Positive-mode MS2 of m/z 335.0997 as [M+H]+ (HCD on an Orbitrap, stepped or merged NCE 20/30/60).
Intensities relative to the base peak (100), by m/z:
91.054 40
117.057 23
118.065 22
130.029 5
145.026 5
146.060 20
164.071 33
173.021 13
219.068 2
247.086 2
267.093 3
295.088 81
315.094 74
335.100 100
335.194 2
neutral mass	334.0929
formula	C17H13F3N2O2
groups	amide, lactam, benzene ring, trifluoromethyl
smiles	CN1C(=O)Cc2cc(NC(=O)c3ccccc3C(F)(F)F)ccc21
